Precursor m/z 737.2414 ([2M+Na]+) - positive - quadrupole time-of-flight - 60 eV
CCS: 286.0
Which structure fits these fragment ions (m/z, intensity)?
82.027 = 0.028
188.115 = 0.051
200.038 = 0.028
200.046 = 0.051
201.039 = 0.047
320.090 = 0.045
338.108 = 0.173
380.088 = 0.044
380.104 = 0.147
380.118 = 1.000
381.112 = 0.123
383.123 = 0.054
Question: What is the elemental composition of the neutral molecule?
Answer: C17H19N5O2S
Question: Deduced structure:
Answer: CC(=O)Nc1ncccc1NC(=O)c1cc2c(C(C)C)nn(C)c2s1
Question: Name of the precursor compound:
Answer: N-(2-acetamidopyridin-3-yl)-1-methyl-3-(propan-2-yl)-1H-thieno[2,3-c]pyrazole-5-carboxamide
